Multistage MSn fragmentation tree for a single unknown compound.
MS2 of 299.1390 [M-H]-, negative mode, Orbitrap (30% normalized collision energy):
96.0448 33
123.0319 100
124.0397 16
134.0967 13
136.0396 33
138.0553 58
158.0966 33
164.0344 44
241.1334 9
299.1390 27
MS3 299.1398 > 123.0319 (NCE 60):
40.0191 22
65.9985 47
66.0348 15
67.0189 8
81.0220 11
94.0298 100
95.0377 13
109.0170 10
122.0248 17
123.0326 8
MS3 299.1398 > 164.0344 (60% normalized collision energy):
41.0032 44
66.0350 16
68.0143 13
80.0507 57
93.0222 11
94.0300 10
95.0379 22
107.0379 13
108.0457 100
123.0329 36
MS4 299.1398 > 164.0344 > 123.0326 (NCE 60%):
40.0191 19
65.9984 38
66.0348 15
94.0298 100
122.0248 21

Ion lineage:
C17H19N2O3- -(C11H14NO)-> C6H5NO2-
C17H19N2O3- -(C9H13N)-> C8H6NO3- -(C2HO)-> C6H5NO2-
Question: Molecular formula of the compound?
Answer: C17H20N2O3
Question: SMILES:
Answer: Cc1[nH]ccc(=O)c1OCC(=O)Nc1ccc(C(C)C)cc1
